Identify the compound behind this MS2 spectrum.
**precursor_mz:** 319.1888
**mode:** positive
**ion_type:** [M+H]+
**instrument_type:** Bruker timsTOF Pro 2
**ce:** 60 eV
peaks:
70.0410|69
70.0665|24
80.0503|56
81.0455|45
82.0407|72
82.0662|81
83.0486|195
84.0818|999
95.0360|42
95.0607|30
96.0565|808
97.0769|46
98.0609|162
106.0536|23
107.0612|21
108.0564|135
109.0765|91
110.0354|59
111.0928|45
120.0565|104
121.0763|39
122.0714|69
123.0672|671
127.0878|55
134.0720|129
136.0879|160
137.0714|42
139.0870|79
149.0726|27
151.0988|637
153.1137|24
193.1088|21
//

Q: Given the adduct [M+H]+, what is the neutral mass? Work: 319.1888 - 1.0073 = 318.1815 Da.
How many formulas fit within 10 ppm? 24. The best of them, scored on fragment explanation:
C12H23FN6O3 -0.1 ppm, 94%
C13H27N4O3P -1.7 ppm, 94%
C15H22N6O2 +3.5 ppm, 100%
C12H26N6O2S -7.1 ppm, 94%
C10H20F2N10 -7.9 ppm, 95%
Flag: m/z 98.0609 has no C10H20F2N10-derived formula; C15H22N6O2 gives C5H8NO+.
The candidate C15H22N6O2 wins on explained fragment intensity; error +3.5 ppm, RDBE 8.
Fragment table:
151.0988 C7H11N4+, loss of C8H12N2O2
136.0879 C7H10N3+, loss of C8H13N3O2
123.0672 C5H7N4+, loss of C10H16N2O2
98.0609 C5H8NO+, loss of C10H15N5O
96.0565 C4H6N3+, loss of C11H17N3O2
84.0818 C5H10N+, loss of C10H13N5O2; tetrahydropyridinium (piperidine type)
83.0486 C5H7O+, loss of C10H16N6O
Confirmed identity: 1-[2-(1H-1,2,4-triazol-3-yl)piperidin-1-yl]-2-[(1,3,5-trimethyl-1H-pyrazol-4-yl)oxy]ethan-1-one, C15H22N6O2, Cc1nn(C)c(C)c1OCC(=O)N1CCCCC1c1nc[nH]n1
